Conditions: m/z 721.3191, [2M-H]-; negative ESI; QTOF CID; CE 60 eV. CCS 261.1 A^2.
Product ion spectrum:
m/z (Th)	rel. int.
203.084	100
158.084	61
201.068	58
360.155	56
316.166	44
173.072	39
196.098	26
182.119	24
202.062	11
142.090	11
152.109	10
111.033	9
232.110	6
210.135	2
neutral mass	361.1638
precursor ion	C36H45N6O10-
fragments	360.155 C18H22N3O5-, 316.166 C17H22N3O3-, 203.084 C11H11N2O2-, 201.068 C11H9N2O2-, 158.084 C7H12NO3-
formula	C18H23N3O5
rdbe	9
groups	carboxylic acid, amide, lactam, pyridine
smiles	C1(=O)CC(C(=O)N(CC(=O)O)C2CCOCC2)CN1Cc1ccccn1
